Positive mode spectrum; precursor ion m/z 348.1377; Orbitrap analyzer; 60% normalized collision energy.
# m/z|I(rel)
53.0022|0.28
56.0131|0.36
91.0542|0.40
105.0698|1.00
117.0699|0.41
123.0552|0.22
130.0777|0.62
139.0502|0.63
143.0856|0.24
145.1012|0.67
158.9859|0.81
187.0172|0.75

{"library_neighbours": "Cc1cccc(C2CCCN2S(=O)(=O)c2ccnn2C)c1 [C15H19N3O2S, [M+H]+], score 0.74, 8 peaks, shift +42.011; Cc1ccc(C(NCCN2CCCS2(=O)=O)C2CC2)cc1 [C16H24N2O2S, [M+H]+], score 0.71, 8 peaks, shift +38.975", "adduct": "[M+H]+", "neutral_mass": "347.1304", "formula": "C17H21N3O3S", "fragments": "187.0172 C6H7N2O3S+, 158.9859 C4H3N2O3S+, 145.1012 C11H13+, 130.0777 C10H10+, 105.0698 C8H9+", "groups": "sulfonamide, benzene ring, pyrrolidine, pyrazole", "smiles": "Cc1cccc(C2CCCN2S(=O)(=O)c2cnn3c2OCCC3)c1"}
